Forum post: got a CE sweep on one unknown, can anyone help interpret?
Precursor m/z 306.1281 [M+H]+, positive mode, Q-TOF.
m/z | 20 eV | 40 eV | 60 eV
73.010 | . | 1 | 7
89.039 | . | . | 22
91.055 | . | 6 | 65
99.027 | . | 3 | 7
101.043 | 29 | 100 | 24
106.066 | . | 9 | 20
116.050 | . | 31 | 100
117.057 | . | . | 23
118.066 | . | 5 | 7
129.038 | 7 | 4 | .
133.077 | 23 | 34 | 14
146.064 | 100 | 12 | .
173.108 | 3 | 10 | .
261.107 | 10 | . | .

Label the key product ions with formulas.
261.107 C14H17N2OS+; 146.064 C6H12NOS+; 133.077 C8H9N2+; 101.043 C5H9S+; 91.055 C7H7+; 89.039 C7H5+
Which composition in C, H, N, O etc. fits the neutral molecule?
C15H19N3O2S
Structural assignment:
CCC(SC(C)c1nc(-c2ccccc2C)no1)C(N)=O
What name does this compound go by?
2-({1-[3-(2-methylphenyl)-1,2,4-oxadiazol-5-yl]ethyl}sulfanyl)butanamide
